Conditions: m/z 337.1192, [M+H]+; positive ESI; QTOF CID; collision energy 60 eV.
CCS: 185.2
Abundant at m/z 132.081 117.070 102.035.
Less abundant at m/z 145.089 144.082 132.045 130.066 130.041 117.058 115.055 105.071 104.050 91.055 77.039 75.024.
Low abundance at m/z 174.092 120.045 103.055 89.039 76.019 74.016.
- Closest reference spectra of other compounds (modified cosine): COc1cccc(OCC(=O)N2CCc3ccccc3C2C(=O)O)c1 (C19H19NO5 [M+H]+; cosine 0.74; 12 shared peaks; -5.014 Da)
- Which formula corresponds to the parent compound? C19H16N2O4
- Give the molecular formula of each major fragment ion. 144.082 C10H10N+, 132.081 C9H10N+, 117.070 C9H9+, 115.055 C9H7+, 102.035 C7H4N+
- Functional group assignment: carboxylic acid, amide, nitrile, benzene ring
- Identify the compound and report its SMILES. N#Cc1ccc(OCC(=O)N2CCc3ccccc3C2C(=O)O)cc1
- Compound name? 2-[2-(4-cyanophenoxy)acetyl]-1,2,3,4-tetrahydroisoquinoline-1-carboxylic acid
